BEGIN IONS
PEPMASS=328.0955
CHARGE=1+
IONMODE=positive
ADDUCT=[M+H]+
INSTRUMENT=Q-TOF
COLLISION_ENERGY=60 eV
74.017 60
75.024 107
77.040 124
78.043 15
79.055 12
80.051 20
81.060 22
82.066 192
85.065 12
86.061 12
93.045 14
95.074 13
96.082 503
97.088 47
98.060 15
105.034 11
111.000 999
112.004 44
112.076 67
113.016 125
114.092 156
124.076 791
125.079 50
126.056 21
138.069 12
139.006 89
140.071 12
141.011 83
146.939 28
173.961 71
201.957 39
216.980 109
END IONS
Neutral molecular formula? C15H18ClNO5
Functional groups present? carboxylic acid, amide, methoxy, benzene ring, pyrrolidine, aryl chloride
Write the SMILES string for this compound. C1(COC)(C(=O)O)CCCN1C(=O)COc1ccc(Cl)cc1
